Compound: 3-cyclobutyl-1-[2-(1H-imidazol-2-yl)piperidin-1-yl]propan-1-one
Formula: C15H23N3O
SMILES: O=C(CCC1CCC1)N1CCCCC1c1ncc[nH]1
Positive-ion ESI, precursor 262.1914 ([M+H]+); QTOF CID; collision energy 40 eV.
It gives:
Product m/z	Relative (%)
69.045	31.8
81.045	4.0
83.061	6.6
84.081	100.0
107.061	3.7
119.061	2.1
120.068	2.8
135.092	34.2
152.119	4.2
CCS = 166.9
